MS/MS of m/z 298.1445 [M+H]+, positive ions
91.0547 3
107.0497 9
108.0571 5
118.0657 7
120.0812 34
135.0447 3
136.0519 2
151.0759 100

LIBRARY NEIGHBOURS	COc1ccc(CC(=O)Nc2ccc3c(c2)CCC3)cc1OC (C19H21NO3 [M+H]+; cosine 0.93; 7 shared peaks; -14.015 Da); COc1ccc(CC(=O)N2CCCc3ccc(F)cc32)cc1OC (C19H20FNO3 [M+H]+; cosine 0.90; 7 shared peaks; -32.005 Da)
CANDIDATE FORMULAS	C11H25ClN3O2P (-0.2 ppm), C12H25Cl2N3O (-0.8 ppm), C18H19NO3 (+2.5 ppm); 26 CHNOPSFCl formulas within 10 ppm
FORMULA	C18H19NO3
FRAGMENTS	151.0759 C9H11O2+; 120.0812 C8H10N+; 118.0657 C8H8N+; 108.0571 C7H8O+; 107.0497 C7H7O+
DIAGNOSTIC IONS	107.0497 = hydroxybenzyl; 91.0547 = benzyl/tropylium
RDBE	10
SMILES	N1(C(=O)Cc2ccc(OC)c(OC)c2)CCc2ccccc21
INSTRUMENT	Bruker timsTOF Pro 2
COLLISION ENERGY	40 eV
CCS	174.7
